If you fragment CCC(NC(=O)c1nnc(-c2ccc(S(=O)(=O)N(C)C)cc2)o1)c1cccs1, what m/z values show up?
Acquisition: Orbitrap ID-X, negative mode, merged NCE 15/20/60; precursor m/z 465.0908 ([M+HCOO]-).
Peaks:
(419.0844; 14) C18H19N4O4S2-
(252.0442; 100) C10H10N3O3S-
(144.0320; 4)
(41.9980; 26) CNO-
